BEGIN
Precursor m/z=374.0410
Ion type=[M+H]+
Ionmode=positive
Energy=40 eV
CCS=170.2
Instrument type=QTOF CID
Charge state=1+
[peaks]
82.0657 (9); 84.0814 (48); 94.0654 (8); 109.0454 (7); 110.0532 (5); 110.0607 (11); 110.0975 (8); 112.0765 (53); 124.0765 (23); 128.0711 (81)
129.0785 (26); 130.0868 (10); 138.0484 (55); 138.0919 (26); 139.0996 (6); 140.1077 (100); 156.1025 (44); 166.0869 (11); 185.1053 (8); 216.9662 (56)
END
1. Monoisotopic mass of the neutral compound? 373.0325
2. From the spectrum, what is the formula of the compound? C15H17BrFNO4
3. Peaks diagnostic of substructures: 84.0814 = tetrahydropyridinium (piperidine type)
4. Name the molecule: 1-[2-(2-bromo-4-fluorophenoxy)propanoyl]piperidine-3-carboxylic acid
5. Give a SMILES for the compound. CC(Oc1ccc(F)cc1Br)C(=O)N1CCCC(C(=O)O)C1
